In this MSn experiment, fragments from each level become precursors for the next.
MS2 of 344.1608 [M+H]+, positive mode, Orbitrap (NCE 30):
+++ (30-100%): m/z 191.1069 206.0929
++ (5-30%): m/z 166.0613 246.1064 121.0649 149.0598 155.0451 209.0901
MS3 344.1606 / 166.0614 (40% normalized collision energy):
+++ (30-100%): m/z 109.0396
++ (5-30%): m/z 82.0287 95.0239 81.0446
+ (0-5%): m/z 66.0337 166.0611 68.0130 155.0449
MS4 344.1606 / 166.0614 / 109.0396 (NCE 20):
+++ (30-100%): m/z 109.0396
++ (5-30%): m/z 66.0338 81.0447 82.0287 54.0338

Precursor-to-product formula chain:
C18H22N3O4+, minus C11H14O2 gives C7H8N3O2+, minus C2H3NO gives C5H5N2O+
Based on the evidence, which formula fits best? C18H21N3O4. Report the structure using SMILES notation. COc1ccc(OC)c(C2CCCN2C(=O)c2ccnc(OC)n2)c1.
